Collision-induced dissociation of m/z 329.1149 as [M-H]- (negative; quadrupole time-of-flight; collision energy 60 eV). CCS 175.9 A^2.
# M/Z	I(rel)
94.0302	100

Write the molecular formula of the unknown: C17H18N2O5. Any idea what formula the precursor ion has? C17H17N2O5-. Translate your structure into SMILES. O=C(O)C1CCCN(C(=O)c2ccc(Cn3ccccc3=O)o2)C1. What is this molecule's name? 1-{5-[(2-oxo-1,2-dihydropyridin-1-yl)methyl]furan-2-carbonyl}piperidine-3-carboxylic acid.
